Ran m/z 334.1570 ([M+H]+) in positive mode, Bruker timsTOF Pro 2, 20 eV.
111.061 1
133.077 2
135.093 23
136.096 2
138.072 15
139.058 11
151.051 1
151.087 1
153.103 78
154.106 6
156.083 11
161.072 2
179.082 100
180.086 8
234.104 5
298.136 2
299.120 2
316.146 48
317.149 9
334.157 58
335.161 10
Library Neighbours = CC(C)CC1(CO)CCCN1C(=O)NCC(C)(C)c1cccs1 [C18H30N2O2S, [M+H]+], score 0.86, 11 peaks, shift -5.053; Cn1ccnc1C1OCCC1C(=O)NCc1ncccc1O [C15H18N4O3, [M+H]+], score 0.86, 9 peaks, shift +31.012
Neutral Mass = 333.1489
Candidate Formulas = C17H20FN3O3 (+2.6 ppm), C9H24FN5O5S (+4.5 ppm), C12H21ClFN7O (+5.1 ppm); 49 CHNOPSFCl formulas within 10 ppm
Formula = C17H20FN3O3
Neutral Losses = H2O (water) to 316.146
Groups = amide; alcohol; benzene ring; pyrazole; aryl fluoride
Name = (2R,3R)-N-{[3-fluoro-4-(hydroxymethyl)phenyl]methyl}-2-(1H-pyrazol-5-yl)oxane-3-carboxamide
Smiles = O=C(NCc1ccc(CO)c(F)c1)C1CCCOC1c1ccn[nH]1
